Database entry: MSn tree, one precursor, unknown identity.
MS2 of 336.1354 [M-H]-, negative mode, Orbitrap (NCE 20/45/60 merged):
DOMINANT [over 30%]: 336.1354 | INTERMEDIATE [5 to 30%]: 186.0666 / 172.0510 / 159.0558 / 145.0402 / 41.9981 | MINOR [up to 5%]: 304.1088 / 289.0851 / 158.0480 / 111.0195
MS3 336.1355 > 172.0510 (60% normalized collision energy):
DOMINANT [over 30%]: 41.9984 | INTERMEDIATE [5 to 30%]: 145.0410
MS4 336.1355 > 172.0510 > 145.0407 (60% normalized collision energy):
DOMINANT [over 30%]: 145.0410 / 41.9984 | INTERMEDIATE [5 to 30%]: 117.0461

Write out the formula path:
C19H18N3O3- -(C10H12O2)-> C9H6N3O- -(CHN)-> C8H5N2O-
Formula: C19H19N3O3
Smiles: COCc1cccc(C(=O)N(C)Cc2nc(=O)c3ccccc3[nH]2)c1
Name: 3-(methoxymethyl)-N-methyl-N-[(4-oxo-3,4-dihydroquinazolin-2-yl)methyl]benzamide
